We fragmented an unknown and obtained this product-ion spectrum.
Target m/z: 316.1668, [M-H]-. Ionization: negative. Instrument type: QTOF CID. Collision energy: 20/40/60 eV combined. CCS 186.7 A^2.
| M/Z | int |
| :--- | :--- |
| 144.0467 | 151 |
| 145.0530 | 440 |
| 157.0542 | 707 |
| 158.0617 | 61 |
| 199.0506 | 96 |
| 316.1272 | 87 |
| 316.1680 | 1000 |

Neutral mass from [M-H]-: 316.1668 + 1.0073 = 317.1741 Da.
Formula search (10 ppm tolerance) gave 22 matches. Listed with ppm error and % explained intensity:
C17H23N3O3 +0.4 ppm, 100%
C15H20FN7 -7.4 ppm, 83%
C13H19N9O +8.9 ppm, 100%
Tie-break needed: C17H23N3O3 = C13H19N9O on fragment coverage. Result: C17H23N3O3 (+0.4 ppm, RDBE 8).
What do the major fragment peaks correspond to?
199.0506 C11H7N2O2-, loss of C6H15NO
158.0617 C10H8NO-, loss of C7H14N2O2
157.0542 C10H7NO-, loss of C7H15N2O2
145.0530 C9H7NO-, loss of C8H15N2O2
144.0467 C9H6NO-, loss of C8H16N2O2
Structural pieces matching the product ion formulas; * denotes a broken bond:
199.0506 *Oc1cccc2[nH]cc(CCNC(*)=O)c12
158.0617 *Cc1c[nH]c2cccc(OC)c12
157.0542 *CCc1c[nH]c2cccc(O*)c12
145.0530 *c1c[nH]c2cccc(OC)c12
In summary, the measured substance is C1C(CO)CCN1C(=O)NCCc1c[nH]c2cccc(OC)c12, of composition C17H23N3O3.
